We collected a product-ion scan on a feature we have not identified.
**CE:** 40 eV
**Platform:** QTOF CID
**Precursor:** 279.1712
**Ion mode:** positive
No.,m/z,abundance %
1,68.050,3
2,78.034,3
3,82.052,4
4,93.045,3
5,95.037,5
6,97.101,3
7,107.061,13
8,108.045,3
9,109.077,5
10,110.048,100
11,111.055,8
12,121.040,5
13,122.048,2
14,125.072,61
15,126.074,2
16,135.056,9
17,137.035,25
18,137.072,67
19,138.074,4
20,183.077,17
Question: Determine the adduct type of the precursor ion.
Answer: [M+H]+
Question: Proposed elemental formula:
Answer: C15H22N2O3
Question: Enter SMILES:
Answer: COc1ncccc1NC(=O)COC1CCC(C)CC1
